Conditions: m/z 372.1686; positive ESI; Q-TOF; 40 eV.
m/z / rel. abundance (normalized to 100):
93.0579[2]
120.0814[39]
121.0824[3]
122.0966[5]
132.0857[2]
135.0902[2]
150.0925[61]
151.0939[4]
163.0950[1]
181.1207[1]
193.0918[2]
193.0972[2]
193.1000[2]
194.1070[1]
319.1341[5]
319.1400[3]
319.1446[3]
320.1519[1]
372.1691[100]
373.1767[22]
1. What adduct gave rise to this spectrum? [M+Na]+
2. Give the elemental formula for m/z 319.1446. C20H19N2O2+
3. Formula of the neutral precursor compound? C21H23N3O2
4. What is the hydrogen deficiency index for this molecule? 12
5. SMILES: Cc1ccc(NC(=O)CCC(=O)N(CCC#N)c2ccccc2)c(C)c1
6. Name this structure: N'-(2-cyanoethyl)-N-(2,4-dimethylphenyl)-N'-phenylbutanediamide
